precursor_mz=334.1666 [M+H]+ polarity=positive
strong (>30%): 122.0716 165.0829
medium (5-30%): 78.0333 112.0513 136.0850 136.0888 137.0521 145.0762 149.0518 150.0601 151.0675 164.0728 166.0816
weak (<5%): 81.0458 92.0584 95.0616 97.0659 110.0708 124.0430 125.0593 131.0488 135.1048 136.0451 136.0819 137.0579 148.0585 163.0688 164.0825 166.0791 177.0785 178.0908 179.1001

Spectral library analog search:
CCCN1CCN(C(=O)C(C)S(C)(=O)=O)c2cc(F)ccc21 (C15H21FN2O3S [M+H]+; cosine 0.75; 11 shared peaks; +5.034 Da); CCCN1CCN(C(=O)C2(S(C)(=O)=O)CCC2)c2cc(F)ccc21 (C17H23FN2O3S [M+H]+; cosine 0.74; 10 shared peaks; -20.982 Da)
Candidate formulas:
C16H20FN5O2 (-2.3 ppm), C10H25ClFN5O4 (+4.2 ppm), C9H25FN5O5P (+4.8 ppm), C14H19F4N5 (+5.0 ppm), C12H24N5O4P (+8.2 ppm); 37 CHNOPSFCl formulas within 10 ppm
Empirical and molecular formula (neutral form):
C16H20FN5O2
Assign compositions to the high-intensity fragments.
165.0829 C9H10FN2+, 151.0675 C8H8FN2+, 150.0601 C8H7FN2+, 149.0518 C8H6FN2+, 145.0762 C9H9N2+
RDBE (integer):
9
Enter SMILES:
CCCN1CCN(C(=O)Cn2ncn(C)c2=O)c2cc(F)ccc21
MS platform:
Bruker timsTOF Pro 2
CE:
60 eV
CCS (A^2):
171.1
